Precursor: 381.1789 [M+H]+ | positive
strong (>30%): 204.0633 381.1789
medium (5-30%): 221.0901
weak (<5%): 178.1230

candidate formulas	C21H27F2O2P (-0.1 ppm), C20H23F3N2O2 (+1.2 ppm), C14H29Cl2F3N4 (-1.4 ppm); 41 CHNOPSFCl formulas within 5 ppm
formula	C20H23F3N2O2
smiles	CC(C)c1ccc(CC(=O)NC(C)c2ccc(OCC(F)(F)F)cn2)cc1
instrument	Orbitrap ID-X
collision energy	NCE 20%
